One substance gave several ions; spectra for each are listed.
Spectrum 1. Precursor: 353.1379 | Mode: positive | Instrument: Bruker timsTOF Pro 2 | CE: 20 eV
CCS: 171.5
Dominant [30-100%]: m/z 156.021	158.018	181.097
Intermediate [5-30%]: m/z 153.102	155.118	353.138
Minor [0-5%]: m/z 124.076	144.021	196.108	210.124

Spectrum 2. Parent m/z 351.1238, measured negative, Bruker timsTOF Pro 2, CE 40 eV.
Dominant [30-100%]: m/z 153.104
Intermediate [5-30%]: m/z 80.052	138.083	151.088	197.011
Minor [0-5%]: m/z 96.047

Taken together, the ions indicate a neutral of 352.1306 from 353.1379 as [M+H]+; 352.1311 from 351.1238 as [M-H]-.
1. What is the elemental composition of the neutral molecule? C16H21ClN4O3
2. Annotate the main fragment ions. from the [M-H]- precursor, 197.011 C8H6ClN2O2-; 153.104 C8H13N2O-; 151.088 C8H11N2O-; 96.047 C5H6NO-; 80.052 C5H6N-
3. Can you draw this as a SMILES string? COc1ncc(CNC(=O)N2CCCC3C(=O)N(C)CC32)cc1Cl
